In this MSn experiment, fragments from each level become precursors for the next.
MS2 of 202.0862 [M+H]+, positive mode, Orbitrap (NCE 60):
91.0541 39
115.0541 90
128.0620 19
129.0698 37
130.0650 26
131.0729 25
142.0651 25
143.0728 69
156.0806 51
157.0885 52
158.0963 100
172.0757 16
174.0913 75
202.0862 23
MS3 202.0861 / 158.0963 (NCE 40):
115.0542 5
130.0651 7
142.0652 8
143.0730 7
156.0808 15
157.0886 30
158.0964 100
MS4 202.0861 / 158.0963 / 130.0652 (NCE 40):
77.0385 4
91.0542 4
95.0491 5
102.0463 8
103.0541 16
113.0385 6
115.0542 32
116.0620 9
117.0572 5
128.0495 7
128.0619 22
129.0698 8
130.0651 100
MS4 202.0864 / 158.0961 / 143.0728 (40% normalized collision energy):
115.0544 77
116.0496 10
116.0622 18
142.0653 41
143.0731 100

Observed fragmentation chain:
C12H12NO2+, minus CO2 gives C11H12N+, minus C2H4 gives C9H8N+
C12H12NO2+, minus CO2 gives C11H12N+, minus CH3 gives C10H9N+
Question: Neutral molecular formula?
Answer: C12H11NO2
Question: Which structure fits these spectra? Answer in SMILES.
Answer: Cc1nc2ccccc2c(C(=O)O)c1C
Question: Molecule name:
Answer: 2,3-dimethylquinoline-4-carboxylic acid
